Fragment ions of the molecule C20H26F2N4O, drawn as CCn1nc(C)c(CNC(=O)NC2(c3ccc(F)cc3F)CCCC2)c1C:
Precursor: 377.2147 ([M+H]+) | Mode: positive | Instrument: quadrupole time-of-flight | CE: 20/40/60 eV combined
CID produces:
377.216(100.0) 137.108(72.5) 180.114(47.1) 125.108(41.8) 109.077(31.1)
127.036(11.9) 181.084(4.1) 97.077(3.6) 152.083(3.5)
Collision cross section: 183.2
